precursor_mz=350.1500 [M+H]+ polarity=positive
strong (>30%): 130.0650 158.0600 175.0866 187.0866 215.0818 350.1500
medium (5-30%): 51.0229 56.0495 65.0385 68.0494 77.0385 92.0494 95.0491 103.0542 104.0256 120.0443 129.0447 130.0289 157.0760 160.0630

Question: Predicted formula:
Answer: C20H19N3O3
Question: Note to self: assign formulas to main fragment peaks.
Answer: 215.0818 C12H11N2O2+, 187.0866 C11H11N2O+, 130.0650 C9H8N+
Question: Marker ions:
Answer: 77.0385 = phenyl
Question: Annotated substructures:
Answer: amide, ketone, benzene ring, pyrimidine
Question: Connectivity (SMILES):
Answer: CCc1nc(OCC(=O)Nc2cccc(C(C)=O)c2)c2ccccc2n1
Question: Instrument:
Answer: Orbitrap ID-X, MSn scans merged into one pseudo-MS2
Question: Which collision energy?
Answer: merged NCE 20/30/40/60
